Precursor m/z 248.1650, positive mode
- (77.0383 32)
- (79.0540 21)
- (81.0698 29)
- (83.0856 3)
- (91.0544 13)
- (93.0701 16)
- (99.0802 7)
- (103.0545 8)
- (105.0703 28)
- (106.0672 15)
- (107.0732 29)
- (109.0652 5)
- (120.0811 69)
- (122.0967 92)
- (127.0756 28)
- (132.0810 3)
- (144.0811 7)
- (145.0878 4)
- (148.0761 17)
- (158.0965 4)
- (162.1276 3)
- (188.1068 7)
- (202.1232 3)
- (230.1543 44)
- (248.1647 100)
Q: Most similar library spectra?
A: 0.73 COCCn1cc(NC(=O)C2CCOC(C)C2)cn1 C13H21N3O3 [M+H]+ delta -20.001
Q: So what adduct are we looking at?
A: [M+H]+
Q: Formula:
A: C15H21NO2
Q: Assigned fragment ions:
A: 230.1543 C15H20NO+, 127.0756 C7H11O2+, 122.0967 C8H12N+, 120.0811 C8H10N+, 107.0732 C7H9N+, 105.0703 C8H9+, 81.0698 C6H9+, 77.0383 C6H5+
Q: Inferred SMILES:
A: Cc1ccc(NC(=O)C2CCOC(C)C2)cc1C
Q: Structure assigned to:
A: N-(3,4-dimethylphenyl)-2-methyloxane-4-carboxamide
Q: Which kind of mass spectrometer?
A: Bruker timsTOF Pro 2
Q: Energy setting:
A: 20/40/60 eV combined
Q: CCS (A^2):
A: 161.4
